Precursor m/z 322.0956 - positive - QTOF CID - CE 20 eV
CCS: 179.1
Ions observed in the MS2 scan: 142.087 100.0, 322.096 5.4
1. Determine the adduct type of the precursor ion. [M+H]+
2. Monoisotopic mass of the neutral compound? 321.0880
3. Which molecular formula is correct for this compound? C15H16ClN3O3
4. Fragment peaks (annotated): 142.087 C7H12NO2+
5. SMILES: O=C(O)C1CCCN(Cc2nc(-c3ccc(Cl)cc3)no2)C1
